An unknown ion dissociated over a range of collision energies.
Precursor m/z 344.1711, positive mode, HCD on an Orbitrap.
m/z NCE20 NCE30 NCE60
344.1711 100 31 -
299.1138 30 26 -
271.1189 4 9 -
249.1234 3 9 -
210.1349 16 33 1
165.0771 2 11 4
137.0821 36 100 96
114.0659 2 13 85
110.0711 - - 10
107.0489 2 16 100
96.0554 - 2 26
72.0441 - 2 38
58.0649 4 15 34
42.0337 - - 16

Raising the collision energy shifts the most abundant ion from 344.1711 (C17H22N5O3+) to 107.0489 (C7H7O+).
ADDUCT	[M+H]+
FRAGMENTS	299.1138 C15H15N4O3+, 210.1349 C9H16N5O+, 165.0771 C7H9N4O+, 137.0821 C6H9N4+, 110.0711 C5H8N3+, 107.0489 C7H7O+, 96.0554 C4H6N3+, 72.0441 C3H6NO+
FORMULA	C17H21N5O3
SMILES	N(C)(C)C(=O)C1Cn2c(C)nnc2CN1C(=O)Cc1cccc(O)c1
